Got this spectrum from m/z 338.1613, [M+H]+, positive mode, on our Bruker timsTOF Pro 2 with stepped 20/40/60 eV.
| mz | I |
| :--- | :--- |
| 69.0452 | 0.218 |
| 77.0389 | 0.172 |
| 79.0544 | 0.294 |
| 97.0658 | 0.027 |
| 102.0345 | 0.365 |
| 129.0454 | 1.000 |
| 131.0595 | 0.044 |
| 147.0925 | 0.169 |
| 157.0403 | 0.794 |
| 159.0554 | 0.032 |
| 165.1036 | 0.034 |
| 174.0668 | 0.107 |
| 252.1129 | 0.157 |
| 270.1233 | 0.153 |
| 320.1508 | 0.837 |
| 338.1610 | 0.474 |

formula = C18H19N5O2
groups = amide, alcohol, pyridine, pyrazole
smiles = O=C(NC1CC(Cn2cccn2)CC1O)c1cnc2cccnc2c1
name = rac-N-[(1R,2R)-2-hydroxy-4-[(1H-pyrazol-1-yl)methyl]cyclopentyl]-1,5-naphthyridine-3-carboxamide
